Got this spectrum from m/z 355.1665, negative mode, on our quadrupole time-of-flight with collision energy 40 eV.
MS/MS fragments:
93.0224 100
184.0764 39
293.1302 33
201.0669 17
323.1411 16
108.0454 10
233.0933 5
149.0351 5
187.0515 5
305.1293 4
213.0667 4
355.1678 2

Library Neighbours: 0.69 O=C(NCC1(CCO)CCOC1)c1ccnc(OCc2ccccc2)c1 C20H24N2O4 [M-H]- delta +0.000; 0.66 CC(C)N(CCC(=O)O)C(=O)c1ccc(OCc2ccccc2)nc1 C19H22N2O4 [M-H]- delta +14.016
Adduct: [M-H]-
Candidate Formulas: C20H24N2O4 (+0.5 ppm), C17H25FN2O5 (-2.7 ppm), C15H30FO6P (-7.4 ppm); 59 CHNOPSFCl formulas within 10 ppm
Formula: C20H24N2O4
Fragments: 293.1302 C18H17N2O2-, 184.0764 C12H10NO-, 93.0224 C5H3NO-
Groups: amide; methoxy; benzene ring; pyridine
Smiles: COC1(CNC(=O)c2ccnc(OCc3ccccc3)c2)CCOCC1
